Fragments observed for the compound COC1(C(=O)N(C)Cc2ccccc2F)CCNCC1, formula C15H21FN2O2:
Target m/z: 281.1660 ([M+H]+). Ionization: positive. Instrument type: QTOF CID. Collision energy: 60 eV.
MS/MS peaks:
80.0503/2, 82.0659/3,
83.0298/14, 83.0500/3,
85.0655/7, 89.0391/2,
109.0453/100
